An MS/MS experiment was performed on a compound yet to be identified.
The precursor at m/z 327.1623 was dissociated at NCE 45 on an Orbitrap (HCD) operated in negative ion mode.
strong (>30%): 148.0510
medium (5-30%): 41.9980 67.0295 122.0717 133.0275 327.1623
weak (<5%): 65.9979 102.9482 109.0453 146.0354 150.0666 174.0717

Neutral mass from [M-H]-: 327.1623 + 1.0073 = 328.1696 Da.
Accurate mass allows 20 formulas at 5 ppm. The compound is C18H21FN4O (-1.1 ppm, 10 rings plus double bonds).
Main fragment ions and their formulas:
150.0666 C7H8N3O-, loss of C11H12FN
148.0510 C7H6N3O-, loss of C11H14FN
133.0275 C6H3N3O-, loss of C12H17FN
122.0717 C6H8N3-, loss of C12H12FNO
67.0295 C3H3N2-, loss of C15H17FN2O
65.9979 C3NO-, loss of C15H20FN3
41.9980 CNO-, loss of C17H20FN3; cyanate
Observed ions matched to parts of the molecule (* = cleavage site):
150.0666 *C(=O)Nc1cnc(CC)nc1
148.0510 *C(=O)Nc1cnc(CC)nc1
133.0275 *Cc1ncc(NC(*)=O)cn1
122.0717 *Nc1cnc(CC)nc1
Formula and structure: C18H21FN4O; c1cc(CC2CCN(C(=O)Nc3cnc(CC)nc3)C2)ccc1F
